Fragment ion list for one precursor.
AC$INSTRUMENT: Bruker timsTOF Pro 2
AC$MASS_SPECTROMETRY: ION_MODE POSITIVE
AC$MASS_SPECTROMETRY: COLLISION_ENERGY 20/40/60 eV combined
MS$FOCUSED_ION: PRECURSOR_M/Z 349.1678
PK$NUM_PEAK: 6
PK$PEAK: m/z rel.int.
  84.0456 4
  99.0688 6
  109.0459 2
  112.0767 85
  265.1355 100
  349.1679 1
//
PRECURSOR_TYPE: [M+H]+. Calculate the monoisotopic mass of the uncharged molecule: 348.1598. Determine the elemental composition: C17H21FN4O3. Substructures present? amide, tertiary amine, benzene ring, morpholine, aryl fluoride. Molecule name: N-[(2-fluorophenyl)methyl]-2-[(2R,3S)-2-methyl-3-(3-methyl-1,2,4-oxadiazol-5-yl)morpholin-4-yl]acetamide. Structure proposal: Cc1noc(C2C(C)OCCN2CC(=O)NCc2ccccc2F)n1.
